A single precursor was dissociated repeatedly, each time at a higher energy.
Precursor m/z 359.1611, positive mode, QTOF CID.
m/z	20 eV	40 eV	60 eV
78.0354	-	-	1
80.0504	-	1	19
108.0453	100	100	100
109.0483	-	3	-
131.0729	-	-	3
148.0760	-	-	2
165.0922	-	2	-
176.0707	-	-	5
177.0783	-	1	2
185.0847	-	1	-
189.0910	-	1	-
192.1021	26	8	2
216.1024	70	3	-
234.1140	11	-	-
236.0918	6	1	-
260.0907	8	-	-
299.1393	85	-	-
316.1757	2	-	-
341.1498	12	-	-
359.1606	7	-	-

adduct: [M+H]+
fragments: 341.1498 C19H21N2O4+, 299.1393 C17H19N2O3+, 234.1140 C13H16NO3+, 216.1024 C13H14NO2+, 192.1021 C11H14NO2+, 108.0453 C6H6NO+, 80.0504 C5H6N+
formula: C19H22N2O5
smiles: COc1cc2c(cc1OC)C(CC(=O)O)N(C(=O)c1cccn1C)CC2
